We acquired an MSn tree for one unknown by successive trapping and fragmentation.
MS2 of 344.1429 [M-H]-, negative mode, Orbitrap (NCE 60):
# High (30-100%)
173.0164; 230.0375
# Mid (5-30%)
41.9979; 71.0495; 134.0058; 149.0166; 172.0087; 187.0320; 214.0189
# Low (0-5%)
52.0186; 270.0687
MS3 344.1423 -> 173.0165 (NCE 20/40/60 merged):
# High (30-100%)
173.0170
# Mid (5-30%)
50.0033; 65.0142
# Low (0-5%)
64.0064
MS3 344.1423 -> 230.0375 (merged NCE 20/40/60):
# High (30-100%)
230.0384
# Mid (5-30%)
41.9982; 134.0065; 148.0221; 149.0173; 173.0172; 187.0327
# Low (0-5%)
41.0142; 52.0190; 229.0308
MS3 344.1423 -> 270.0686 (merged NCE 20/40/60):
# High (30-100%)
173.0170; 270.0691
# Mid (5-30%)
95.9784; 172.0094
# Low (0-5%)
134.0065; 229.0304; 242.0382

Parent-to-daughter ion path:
C18H22N3O2S- -(C9H17NO2)-> C9H5N2S-
Candidate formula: C18H23N3O2S. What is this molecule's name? (Chimeric precursor selection). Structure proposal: CCCCOCCCN1CC(=O)C(c2nc3ccccc3s2)=C1N.
